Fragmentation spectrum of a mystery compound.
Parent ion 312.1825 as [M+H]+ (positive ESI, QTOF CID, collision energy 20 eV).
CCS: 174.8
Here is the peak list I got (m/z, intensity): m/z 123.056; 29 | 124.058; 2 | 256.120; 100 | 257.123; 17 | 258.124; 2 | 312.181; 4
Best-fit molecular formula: C17H21N5O. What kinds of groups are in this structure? amide; benzene ring; imidazole; pyrazole. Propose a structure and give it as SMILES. Cc1c(C(=O)Nc2nc3ccccc3n2C(C)(C)C)cnn1C.
